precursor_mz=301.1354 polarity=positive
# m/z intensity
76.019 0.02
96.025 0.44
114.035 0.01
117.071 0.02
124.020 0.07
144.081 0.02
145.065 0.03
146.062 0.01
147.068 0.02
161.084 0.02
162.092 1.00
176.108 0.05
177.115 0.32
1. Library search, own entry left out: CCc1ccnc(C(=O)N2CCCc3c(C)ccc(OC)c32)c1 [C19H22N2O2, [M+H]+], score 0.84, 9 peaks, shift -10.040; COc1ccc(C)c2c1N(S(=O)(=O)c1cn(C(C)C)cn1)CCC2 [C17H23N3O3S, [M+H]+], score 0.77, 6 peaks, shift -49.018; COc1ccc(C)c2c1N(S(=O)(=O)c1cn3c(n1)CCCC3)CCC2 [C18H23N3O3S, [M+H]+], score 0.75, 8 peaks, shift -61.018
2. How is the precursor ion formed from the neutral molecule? [M+H]+
3. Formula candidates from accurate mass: C9H19ClF2N6O (+1.4 ppm), C17H17FN2O2 (+2.4 ppm), C10H25N2O4PS (+2.9 ppm); 35 CHNOPSFCl formulas within 10 ppm
4. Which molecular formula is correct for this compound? C17H17FN2O2
5. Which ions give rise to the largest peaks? 177.115 C11H15NO+; 176.108 C11H14NO+; 124.020 C6H3FNO+; 96.025 C5H3FN+
6. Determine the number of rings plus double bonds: 10
7. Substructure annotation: amide, methoxy, benzene ring, pyridine, aryl fluoride
8. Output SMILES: COc1ccc(C)c2c1N(C(=O)c1ccc(F)cn1)CCC2
9. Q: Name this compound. 1-(5-fluoropyridine-2-carbonyl)-8-methoxy-5-methyl-1,2,3,4-tetrahydroquinoline
10. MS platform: Bruker timsTOF Pro 2
11. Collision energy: 40 eV
12. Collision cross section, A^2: 164.3
